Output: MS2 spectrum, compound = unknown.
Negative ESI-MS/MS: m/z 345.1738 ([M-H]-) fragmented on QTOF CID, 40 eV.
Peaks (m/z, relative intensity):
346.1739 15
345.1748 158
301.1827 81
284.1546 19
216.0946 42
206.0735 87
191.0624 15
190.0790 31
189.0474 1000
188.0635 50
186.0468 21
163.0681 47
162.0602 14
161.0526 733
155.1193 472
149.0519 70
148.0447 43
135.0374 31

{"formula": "C18H23FN4O2", "smiles": "CC(C)(C)C1CC(NC(=O)CCc2nc3c(F)cccc3[nH]2)C(=O)N1"}
